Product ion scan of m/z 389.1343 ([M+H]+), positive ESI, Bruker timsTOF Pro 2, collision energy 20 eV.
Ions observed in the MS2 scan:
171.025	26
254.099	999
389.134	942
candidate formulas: C17H22F2N2O4S (+0.5 ppm), C13H27ClFN4O2PS (+1.4 ppm), C16H24ClF3O5 (+1.5 ppm), C18H23F2O5P (+4.9 ppm), C15H26ClFO8 (-7.7 ppm); 145 CHNOPSFCl formulas within 10 ppm
formula: C17H22F2N2O4S
groups: sulfone; tertiary amine; benzene ring; piperidine
smiles: O=S1(=O)CCN(C2CCN(Cc3cccc4c3OC(F)(F)O4)CC2)CC1
